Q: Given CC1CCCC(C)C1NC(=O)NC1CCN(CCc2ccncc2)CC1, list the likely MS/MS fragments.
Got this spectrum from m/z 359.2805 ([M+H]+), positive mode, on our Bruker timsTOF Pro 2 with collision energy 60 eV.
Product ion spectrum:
MZ | Intensity
:-: | :-:
69.0707 | 2
70.0655 | 88
77.0391 | 5
78.0346 | 3
79.0555 | 6
84.0815 | 5
94.0654 | 11
96.0449 | 6
96.0810 | 12
99.0556 | 7
106.0656 | 100
111.1171 | 13
113.0706 | 21
113.1076 | 13
127.0874 | 6
135.0914 | 8
139.0870 | 55
160.1112 | 3
189.1389 | 31
232.1445 | 13
Collision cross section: 186.7
